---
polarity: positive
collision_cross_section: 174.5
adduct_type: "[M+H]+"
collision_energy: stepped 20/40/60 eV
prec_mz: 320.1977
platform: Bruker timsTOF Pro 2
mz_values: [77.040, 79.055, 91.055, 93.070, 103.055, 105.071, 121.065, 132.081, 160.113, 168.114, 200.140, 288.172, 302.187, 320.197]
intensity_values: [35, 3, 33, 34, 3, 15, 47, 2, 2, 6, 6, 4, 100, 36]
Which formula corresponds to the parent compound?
C17H25N3O3
SMILES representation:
COCCN1C(=O)NC2CN(Cc3ccc(CO)cc3)CCC21
